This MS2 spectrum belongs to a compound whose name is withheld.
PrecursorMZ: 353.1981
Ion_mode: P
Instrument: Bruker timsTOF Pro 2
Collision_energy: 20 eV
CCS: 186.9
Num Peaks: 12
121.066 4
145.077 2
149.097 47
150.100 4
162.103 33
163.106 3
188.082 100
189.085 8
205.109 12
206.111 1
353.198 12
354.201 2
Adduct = [M+H]+
Formula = C20H24N4O2
Name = 3-(2-{imidazo[1,2-a]pyridin-2-yl}ethyl)-1-[1-(4-methoxyphenyl)propyl]urea
Smiles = CCC(NC(=O)NCCc1cn2ccccc2n1)c1ccc(OC)cc1
